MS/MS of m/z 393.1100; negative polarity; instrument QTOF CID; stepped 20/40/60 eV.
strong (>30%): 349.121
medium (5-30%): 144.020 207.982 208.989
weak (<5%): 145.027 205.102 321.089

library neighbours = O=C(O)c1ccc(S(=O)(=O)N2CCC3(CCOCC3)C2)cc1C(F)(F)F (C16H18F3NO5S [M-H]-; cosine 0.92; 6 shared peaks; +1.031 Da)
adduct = [M-H]-
formula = C16H21F3N2O4S
fragments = 349.121 C15H20F3N2O2S-, 207.982 C7H3F3O2S-, 144.020 C7H3F3-
smiles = CCN(C)CC1CCN(S(=O)(=O)c2ccc(C(=O)O)c(C(F)(F)F)c2)C1
